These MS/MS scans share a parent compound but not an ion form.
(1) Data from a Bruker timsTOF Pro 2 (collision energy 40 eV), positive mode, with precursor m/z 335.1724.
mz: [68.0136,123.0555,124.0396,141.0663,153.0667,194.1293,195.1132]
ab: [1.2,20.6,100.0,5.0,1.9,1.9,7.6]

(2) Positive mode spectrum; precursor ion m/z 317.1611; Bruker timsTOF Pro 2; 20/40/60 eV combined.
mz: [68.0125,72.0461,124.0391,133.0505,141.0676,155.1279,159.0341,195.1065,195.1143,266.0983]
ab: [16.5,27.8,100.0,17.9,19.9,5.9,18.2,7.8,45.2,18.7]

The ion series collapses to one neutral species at 334.1651 from 335.1724 as [M+H]+, 334.1644 from 317.1611 as [M+H-H2O]+.
formula	C16H22N4O4
fragments	from the [M+H-H2O]+ precursor, 195.1143 C10H15N2O2+; 141.0676 C6H9N2O2+; 124.0391 C6H6NO2+; 68.0125 C3H2NO+
smiles	CCc1ocnc1C(=O)NCC(CC)NC(=O)c1ncoc1CC
name	5-ethyl-N-{1-[(5-ethyl-1,3-oxazol-4-yl)formamido]butan-2-yl}-1,3-oxazole-4-carboxamide
